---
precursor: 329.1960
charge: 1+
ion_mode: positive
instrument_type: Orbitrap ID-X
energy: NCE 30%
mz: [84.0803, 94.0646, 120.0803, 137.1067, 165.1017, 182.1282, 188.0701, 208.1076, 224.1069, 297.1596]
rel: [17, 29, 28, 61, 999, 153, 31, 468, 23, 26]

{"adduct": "[M+H]+", "formula": "C18H24N4O2", "name": "4-(5-AMINO-4-METHYL-1,2-OXAZOL-3-YL)-N-(2-PHENYLETHYL)PIPERIDINE-1-CARBOXAMIDE", "smiles": "Cc1c(C2CCN(C(=O)NCCc3ccccc3)CC2)noc1N"}
